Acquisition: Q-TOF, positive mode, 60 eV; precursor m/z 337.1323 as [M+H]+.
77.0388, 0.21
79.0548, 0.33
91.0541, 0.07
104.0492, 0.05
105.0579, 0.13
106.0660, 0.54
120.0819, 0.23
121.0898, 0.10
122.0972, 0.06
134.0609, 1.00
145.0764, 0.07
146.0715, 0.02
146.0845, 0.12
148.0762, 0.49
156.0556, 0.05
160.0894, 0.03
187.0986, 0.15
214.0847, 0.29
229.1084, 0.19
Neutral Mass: 336.1256
Candidate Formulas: C9H21N8O2PS (+1.3 ppm), C15H20N4O3S (-1.7 ppm), C11H16N10OS (+6.2 ppm), C13H17FN8S (-9.1 ppm), C11H20N4O8 (-9.2 ppm); 66 CHNOPSFCl formulas within 10 ppm
Formula: C15H20N4O3S
Fragments: 148.0762 C9H10NO+, 134.0609 C8H8NO+, 106.0660 C7H8N+
Diagnostic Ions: 77.0388 = phenyl
Groups: amide, sulfone, aniline nitrogen, benzene ring, pyrazole
Smiles: CN(C)c1ccc(C(=O)Nc2ccn(CCS(C)(=O)=O)n2)cc1
